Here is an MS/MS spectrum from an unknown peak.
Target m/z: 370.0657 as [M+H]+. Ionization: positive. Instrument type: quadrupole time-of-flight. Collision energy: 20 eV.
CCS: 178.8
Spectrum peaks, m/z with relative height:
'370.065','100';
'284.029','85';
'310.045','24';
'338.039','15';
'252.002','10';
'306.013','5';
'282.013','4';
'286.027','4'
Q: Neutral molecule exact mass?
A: 369.0576
Q: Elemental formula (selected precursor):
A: C16H21BrNO4+
Q: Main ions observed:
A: 338.039 C15H17BrNO3+, 310.045 C14H17BrNO2+, 306.013 C14H13BrNO2+, 284.029 C12H15BrNO2+, 282.013 C12H13BrNO2+, 252.002 C11H11BrNO+
Q: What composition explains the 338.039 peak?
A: C15H17BrNO3+
Q: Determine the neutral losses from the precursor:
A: CH4O (methanol) to 338.039
Q: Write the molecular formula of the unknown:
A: C16H20BrNO4
Q: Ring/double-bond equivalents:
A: 7
Q: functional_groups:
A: ester; amide; methoxy; benzene ring; pyrrolidine; aryl bromide
Q: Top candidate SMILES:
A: COC(=O)C1CN(C(=O)C(C)OC)CC1c1ccc(Br)cc1
